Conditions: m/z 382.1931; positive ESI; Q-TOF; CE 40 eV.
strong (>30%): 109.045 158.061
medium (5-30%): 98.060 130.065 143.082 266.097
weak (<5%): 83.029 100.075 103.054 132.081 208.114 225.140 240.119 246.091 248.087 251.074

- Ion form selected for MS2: [M+H]+
- Mass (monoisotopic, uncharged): 381.1853
- Which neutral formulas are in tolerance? C22H24FN3O2 (+1.5 ppm), C17H25ClFN7 (+3.7 ppm), C13H27F4N3O5 (-7.5 ppm); 63 CHNOPSFCl formulas within 10 ppm
- Predicted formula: C22H24FN3O2
- Major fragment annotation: 158.061 C10H8NO+; 143.082 C6H11N2O2+; 130.065 C9H8N+; 109.045 C7H6F+; 98.060 C5H8NO+
- Characteristic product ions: 109.045 = fluorobenzyl
- 2D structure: Cc1ccc2cc(C(=O)NCC3CN(Cc4ccc(F)cc4)CCO3)[nH]c2c1
- What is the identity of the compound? N-({4-[(4-fluorophenyl)methyl]morpholin-2-yl}methyl)-6-methyl-1H-indole-2-carboxamide
